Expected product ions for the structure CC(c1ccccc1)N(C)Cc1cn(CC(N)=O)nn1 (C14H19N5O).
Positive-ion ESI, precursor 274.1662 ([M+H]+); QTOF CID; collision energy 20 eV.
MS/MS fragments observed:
[170.105, 100][C6H12N5O+] [105.071, 76][C8H9+] [97.077, 35] [83.061, 22] [111.057, 4] [274.167, 4][C14H20N5O+]
[113.072, 3] [101.072, 2]
